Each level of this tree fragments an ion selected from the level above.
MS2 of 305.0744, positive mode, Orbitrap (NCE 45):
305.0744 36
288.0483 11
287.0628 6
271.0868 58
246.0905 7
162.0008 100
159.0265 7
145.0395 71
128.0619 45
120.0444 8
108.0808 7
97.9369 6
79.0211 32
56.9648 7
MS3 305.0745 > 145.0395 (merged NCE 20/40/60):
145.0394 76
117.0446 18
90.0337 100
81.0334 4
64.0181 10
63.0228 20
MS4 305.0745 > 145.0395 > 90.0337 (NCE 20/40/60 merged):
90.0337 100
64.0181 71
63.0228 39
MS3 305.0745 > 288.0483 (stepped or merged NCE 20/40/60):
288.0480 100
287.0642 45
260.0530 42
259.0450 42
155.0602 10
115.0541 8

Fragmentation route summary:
C18H13N2OS+ -(C10H8S)-> C8H5N2O+ -(C2HNO)-> C6H4N+
C18H13N2OS+ -(H3N)-> C18H10NOS+
State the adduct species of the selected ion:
[M+H]+
Which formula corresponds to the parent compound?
C18H12N2OS
Structure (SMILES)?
O=c1c2ccccc2nc(S)n1-c1cccc2ccccc12
